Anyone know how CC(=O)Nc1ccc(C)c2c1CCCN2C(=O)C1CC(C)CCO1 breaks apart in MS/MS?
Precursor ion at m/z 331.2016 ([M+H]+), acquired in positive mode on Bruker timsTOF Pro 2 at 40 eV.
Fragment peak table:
INTENSE (> 30 %): 81.0706 [C6H9+]; 99.0811 [C6H11O+]; 146.0971 [C10H12N+]; 163.1236 [C10H15N2+]; 164.1095 [C10H14NO+]; 177.1027 [C10H13N2O+]; 201.1030 [C12H13N2O+]; 205.1341 [C12H17N2O+].
CCS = 176.3
